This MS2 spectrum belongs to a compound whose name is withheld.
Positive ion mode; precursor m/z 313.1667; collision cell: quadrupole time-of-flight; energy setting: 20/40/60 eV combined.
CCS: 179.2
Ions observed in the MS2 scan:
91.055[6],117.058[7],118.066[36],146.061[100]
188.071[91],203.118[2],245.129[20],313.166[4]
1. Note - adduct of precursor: [M+H]+
2. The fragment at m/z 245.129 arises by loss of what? C3H4N2
3. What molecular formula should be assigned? C17H20N4O2
4. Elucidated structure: CC(=O)N1CCc2cc(C(=O)NC(C)Cn3cccn3)ccc21
